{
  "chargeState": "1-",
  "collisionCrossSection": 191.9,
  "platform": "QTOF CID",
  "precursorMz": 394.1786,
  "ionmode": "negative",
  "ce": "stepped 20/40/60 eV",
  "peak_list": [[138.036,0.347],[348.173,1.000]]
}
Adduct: [M+HCOO]-
Formula: C18H24FN3O3
Precursor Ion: C19H25FN3O5-
Fragments: 348.173 C18H23FN3O3-, 138.036 C7H5FNO-
Neutral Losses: CH2O2 (formic acid from the adduct) to 348.173
Smiles: O=C(NCCC(=O)N1CCC(N2CCOCC2)C1)c1ccc(F)cc1
